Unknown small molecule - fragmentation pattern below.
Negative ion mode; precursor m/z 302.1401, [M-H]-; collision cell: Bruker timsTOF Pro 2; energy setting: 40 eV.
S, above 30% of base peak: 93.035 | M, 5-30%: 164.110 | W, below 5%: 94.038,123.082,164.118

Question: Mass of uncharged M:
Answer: 303.1471
Question: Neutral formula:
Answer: C17H21NO4
Question: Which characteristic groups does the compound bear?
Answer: carboxylic acid, amide, benzene ring
Question: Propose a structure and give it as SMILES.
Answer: CC(COc1ccccc1)(NC(=O)C1CC1C1CC1)C(=O)O
Question: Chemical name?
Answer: 2-({[1,1'-bi(cyclopropane)]-2-yl}formamido)-2-methyl-3-phenoxypropanoic acid
